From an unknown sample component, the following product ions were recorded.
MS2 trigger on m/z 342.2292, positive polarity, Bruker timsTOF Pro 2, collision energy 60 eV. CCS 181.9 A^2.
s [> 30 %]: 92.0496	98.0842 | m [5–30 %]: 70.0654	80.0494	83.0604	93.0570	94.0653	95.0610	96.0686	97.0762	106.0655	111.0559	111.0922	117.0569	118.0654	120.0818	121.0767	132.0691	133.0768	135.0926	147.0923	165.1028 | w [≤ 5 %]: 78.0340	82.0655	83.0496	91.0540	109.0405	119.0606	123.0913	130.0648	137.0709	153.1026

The [M+H]+ assignment implies a neutral mass of 342.2292 - 1.0073 = 341.2219 Da.
Within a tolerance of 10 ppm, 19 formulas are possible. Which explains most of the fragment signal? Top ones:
C19H27N5O +1.1 ppm, 100%
C16H28FN5O2 -2.3 ppm, 99%
C17H32N3O2P -3.8 ppm, 99%
C19H27N5O accounts for the largest share of fragment intensity and is selected (+1.1 ppm, RDBE 9).
Formulas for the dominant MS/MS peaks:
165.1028 C9H13N2O+, loss of C10H15N3
133.0768 C8H9N2+, loss of C11H19N3O
118.0654 C8H8N+, loss of C11H20N4O
106.0655 C7H8N+, loss of C12H20N4O
98.0842 C5H10N2+, loss of C14H18N3O
92.0496 C6H6N+, loss of C13H22N4O
83.0604 C4H7N2+, loss of C15H21N3O
Annotation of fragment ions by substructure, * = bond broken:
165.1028 *CC1CCOC1c1nccn1C
92.0496 *Cc1ccccn1
83.0604 *c1nccn1C
The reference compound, Cn1ccnc1C1OCCC1CN1CCN(Cc2ccccn2)CC1, has the formula C19H27N5O.
